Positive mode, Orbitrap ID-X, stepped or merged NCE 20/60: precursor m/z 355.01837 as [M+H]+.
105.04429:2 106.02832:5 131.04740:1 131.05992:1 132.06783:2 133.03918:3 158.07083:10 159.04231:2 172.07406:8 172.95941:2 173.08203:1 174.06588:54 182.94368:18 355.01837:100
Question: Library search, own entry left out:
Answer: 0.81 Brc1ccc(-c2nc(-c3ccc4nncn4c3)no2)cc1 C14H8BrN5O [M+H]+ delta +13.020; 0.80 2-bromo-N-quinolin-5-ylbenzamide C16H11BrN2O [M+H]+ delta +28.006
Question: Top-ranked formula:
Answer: C16H11BrN4O
Question: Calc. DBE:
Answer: 13
Question: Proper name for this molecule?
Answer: 6-[5-(4-BROMOPHENYL)-1,2,4-OXADIAZOL-3-YL]-1-METHYL-1H-1,3-BENZODIAZOLE
Question: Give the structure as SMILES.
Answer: Cn1cnc2ccc(-c3noc(-c4ccc(Br)cc4)n3)cc21
